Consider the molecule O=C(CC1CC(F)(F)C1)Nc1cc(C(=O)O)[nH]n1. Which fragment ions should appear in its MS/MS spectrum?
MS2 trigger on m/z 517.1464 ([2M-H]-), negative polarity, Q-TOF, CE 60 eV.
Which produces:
- abundant: 128.0519 173.0536
- less abundant: 65.0147 82.0411 148.0585 153.0471
- low abundance: 85.0469
CCS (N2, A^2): 227.8
